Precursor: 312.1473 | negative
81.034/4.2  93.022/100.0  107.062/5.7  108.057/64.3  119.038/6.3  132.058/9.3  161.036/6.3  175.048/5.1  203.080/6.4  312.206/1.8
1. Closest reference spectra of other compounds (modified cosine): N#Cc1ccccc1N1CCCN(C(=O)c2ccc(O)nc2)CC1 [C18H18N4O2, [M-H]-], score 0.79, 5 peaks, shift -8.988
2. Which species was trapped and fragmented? [M-H]-
3. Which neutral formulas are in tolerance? C11H22F3N5S (-0.7 ppm), C16H19N5O2 (+2.2 ppm), C14H24N3O3P (-3.0 ppm), C12H25ClFN3O3 (-7.3 ppm), C9H24N5O5P (+9.8 ppm); 27 CHNOPSFCl formulas within 10 ppm
4. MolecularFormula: C16H19N5O2
5. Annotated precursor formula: C16H18N5O2-
6. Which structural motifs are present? amide, pyridine, piperidine
7. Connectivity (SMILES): Cc1ccc(NC2CCN(C(=O)c3ccc(O)nc3)CC2)nn1
8. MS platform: Bruker timsTOF Pro 2
9. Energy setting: 60 eV
10. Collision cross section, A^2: 187.1
